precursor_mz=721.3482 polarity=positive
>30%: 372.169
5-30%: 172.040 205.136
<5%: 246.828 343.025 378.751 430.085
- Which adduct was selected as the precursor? [2M+Na]+
- Write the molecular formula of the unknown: C21H23N3O2
- Which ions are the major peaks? 372.169 C21H23N3NaO2+, 172.040 C10H6NO2+
- What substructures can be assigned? amide; lactam; benzene ring; pyridine; piperidine
- Putative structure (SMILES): O=C1CC(CC(=O)N2CCC(c3ccccn3)CC2)c2ccccc2N1
- Instrument: Bruker timsTOF Pro 2
- Which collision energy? 60 eV
- Collision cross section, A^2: 265.4
